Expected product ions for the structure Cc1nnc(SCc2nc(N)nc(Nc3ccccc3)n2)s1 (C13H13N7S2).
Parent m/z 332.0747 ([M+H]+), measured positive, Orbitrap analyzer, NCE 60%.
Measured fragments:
> 30 %: m/z 232.065	89.017	144.055
5–30 %: m/z 150.024	119.060	101.017	190.043	199.085	97.051	114.012
≤ 5 %: m/z 298.087	43.029
